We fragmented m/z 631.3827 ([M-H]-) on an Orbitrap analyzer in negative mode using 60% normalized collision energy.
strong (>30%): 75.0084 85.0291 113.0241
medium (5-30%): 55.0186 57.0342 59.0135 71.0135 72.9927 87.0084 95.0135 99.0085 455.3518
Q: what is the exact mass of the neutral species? 632.3924. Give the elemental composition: C36H56O9. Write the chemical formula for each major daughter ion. 113.0241 C5H5O3-; 95.0135 C5H3O2-; 85.0291 C4H5O2-; 75.0084 C2H3O3-; 72.9927 C2HO3-; 71.0135 C3H3O2-; 59.0135 C2H3O2-; 57.0342 C3H5O-. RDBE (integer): 9. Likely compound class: Terpene glycosides. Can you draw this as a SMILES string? CC1(C)CCC2(C(=O)O)CCC3(C)C(=CCC4C5(C)CCC(OC6OC(C(=O)O)C(O)C(O)C6O)C(C)(C)C5CCC43C)C2C1. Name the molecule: Calenduloside E. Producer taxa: Hedera taurica, Aralia elata, Hedera helix, Hedera canariensis and 10 more.
